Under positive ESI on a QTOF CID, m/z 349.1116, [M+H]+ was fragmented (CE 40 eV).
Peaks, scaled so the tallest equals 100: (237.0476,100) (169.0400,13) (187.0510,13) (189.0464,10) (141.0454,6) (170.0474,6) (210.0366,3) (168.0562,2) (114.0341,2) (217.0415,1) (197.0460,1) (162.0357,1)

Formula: C16H14F2N4O3
Rdbe: 11
Smiles: Cc1cc(CNC(=O)c2c[nH]nc2-c2cccc(OC(F)F)c2)no1
